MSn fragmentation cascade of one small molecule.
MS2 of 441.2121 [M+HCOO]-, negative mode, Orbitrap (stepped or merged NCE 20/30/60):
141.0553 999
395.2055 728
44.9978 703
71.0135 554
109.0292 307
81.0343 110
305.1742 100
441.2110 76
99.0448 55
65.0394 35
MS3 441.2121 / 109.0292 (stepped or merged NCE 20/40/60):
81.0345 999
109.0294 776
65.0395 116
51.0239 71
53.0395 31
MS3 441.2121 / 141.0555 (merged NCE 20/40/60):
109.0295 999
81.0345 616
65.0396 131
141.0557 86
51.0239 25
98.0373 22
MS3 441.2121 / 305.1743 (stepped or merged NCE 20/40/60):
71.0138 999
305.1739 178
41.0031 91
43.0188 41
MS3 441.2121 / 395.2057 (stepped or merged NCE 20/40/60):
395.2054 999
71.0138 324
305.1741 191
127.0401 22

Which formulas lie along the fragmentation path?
C22H33O9-, minus C16H28O7 gives C6H5O2-
C22H33O9-, minus C15H24O6 gives C7H9O3-
C22H33O9-, minus C4H8O5 gives C18H25O4-
C22H33O9-, minus CH2O2 gives C21H31O7-
formula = C21H32O7
smiles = COC1OC(O)C2(CCC3(O2)C(C)CC2OC(=O)C4(C)CCCC3(C)C24)C1O
